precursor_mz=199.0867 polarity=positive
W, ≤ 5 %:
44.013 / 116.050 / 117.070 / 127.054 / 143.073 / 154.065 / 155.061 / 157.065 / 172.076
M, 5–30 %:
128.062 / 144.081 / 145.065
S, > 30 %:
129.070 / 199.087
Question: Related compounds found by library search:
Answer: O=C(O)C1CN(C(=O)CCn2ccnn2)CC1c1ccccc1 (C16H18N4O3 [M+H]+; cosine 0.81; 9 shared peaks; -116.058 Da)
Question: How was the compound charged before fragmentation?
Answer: [M+H]+
Question: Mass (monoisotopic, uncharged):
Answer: 198.0793
Question: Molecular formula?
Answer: C12H10N2O
Question: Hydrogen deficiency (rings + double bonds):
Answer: 9
Question: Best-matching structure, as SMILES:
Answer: Cc1cc2nc(N)oc2c2ccccc12
Question: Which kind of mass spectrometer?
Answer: Orbitrap ID-X
Question: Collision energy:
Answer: NCE 20/60 merged
